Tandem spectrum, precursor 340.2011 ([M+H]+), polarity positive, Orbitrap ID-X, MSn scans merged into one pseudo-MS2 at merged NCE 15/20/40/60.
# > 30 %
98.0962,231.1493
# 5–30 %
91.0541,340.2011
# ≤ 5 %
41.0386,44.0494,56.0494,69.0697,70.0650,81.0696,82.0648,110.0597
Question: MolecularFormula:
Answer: C20H25N3O2
Question: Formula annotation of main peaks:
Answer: 231.1493 C14H19N2O+, 110.0597 C6H8NO+, 98.0962 C6H12N+, 91.0541 C7H7+
Question: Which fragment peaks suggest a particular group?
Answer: 91.0541 = benzyl/tropylium
Question: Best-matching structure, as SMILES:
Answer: Cc1cccnc1OCC1CCN(C(=O)NCc2ccccc2)CC1
